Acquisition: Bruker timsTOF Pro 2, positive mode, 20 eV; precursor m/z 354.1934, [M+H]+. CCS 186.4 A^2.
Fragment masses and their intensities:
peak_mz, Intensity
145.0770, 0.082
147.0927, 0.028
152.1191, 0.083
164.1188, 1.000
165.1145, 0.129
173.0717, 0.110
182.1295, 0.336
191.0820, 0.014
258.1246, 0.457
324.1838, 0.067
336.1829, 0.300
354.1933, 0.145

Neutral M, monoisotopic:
353.1852
Peak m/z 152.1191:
C8H14N3+
Which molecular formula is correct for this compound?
C19H23N5O2
2D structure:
Cc1nn(C)cc1C1OCCC1NC(=O)Cc1nn(C)c2ccccc12
So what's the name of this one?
N-[(2R,3S)-2-(1,3-dimethyl-1H-pyrazol-4-yl)oxolan-3-yl]-2-(1-methyl-1H-indazol-3-yl)acetamide
